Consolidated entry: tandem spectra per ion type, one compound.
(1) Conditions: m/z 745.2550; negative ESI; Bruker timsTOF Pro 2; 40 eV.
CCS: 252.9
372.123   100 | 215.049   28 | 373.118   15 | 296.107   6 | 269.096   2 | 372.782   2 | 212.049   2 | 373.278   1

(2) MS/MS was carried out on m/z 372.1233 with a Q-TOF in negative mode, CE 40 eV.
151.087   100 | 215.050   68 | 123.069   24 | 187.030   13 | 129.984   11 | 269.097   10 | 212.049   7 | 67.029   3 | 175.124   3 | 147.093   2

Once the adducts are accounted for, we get 373.1311 from 745.2550 as [2M-H]-, 373.1306 from 372.1233 as [M-H]-.
1. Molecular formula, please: C15H23N3O6S
2. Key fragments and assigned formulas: from the [M-H]- precursor, 269.097 C12H17N2O3S-, 215.050 C8H11N2O3S-, 151.087 C8H11N2O-, 129.984 C3H2N2O2S-, 123.069 C7H9NO-
3. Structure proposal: COCC1(C(=O)O)CCCN1S(=O)(=O)c1cnn(C2CCOCC2)c1
